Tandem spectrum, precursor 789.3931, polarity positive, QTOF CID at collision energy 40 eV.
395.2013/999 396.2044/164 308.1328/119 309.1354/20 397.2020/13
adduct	[2M+H]+
formula	C20H30N2O4S
precursor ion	C40H61N4O8S2+
